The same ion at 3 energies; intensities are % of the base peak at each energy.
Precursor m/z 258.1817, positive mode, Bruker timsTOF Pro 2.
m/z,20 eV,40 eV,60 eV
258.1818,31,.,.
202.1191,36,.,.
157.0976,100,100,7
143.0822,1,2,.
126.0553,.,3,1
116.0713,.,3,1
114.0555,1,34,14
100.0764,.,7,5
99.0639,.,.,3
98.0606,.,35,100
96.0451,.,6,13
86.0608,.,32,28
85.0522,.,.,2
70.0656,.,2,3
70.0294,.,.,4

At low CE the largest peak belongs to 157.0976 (C7H13N2O2+); by high CE, 98.0606 (C5H8NO+) is largest.
What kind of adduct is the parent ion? [M+H]+. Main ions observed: 202.1191 C8H16N3O3+, 157.0976 C7H13N2O2+, 114.0555 C5H8NO2+, 98.0606 C5H8NO+, 96.0451 C5H6NO+, 86.0608 C4H8NO+. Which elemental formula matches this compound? C12H23N3O3. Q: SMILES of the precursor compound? CNC(=O)C1CN(CC(=O)NC(C)(C)C)CCO1.
